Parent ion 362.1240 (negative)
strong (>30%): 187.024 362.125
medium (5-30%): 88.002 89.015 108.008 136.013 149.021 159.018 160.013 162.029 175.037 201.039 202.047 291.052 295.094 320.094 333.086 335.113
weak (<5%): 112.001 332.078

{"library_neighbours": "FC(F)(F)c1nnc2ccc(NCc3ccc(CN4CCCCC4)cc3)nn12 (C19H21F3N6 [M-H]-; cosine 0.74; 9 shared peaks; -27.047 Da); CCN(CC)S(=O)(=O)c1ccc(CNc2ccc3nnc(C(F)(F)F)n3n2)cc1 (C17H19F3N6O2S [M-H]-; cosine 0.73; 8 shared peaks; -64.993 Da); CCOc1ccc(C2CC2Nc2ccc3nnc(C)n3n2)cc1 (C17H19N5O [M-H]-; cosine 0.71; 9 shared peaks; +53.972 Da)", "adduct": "[M-H]-", "neutral_mass": "363.1307", "formula": "C17H16F3N5O", "fragments": "335.113 C16H14F3N4O-; 333.086 C15H10F3N5O-; 332.078 C15H9F3N5O-; 201.039 C7H4F3N4-; 187.024 C6H2F3N4-", "neutral_losses": "CHN (hydrogen cyanide) to 335.113", "smiles": "CCOc1cccc(C2CC2Nc2ccc3nnc(C(F)(F)F)n3n2)c1", "name": "N-[2-(3-ethoxyphenyl)cyclopropyl]-3-(trifluoromethyl)-[1,2,4]triazolo[4,3-b]pyridazin-6-amine", "instrument": "Bruker timsTOF Pro 2", "collision_energy": "stepped 20/40/60 eV", "ccs": "182.7"}
